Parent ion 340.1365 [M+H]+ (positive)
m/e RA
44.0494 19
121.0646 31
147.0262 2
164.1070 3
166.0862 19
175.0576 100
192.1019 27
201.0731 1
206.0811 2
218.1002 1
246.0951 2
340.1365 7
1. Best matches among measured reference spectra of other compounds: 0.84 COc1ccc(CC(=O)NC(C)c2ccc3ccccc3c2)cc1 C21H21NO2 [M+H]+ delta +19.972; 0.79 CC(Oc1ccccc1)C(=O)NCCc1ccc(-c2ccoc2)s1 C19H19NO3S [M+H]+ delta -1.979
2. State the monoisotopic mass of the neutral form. 339.1293
3. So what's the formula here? C20H21NO2S
4. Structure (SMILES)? CC(Cc1csc2ccccc12)NC(=O)C(C)Oc1ccccc1
5. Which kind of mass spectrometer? Orbitrap ID-X
6. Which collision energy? NCE 20
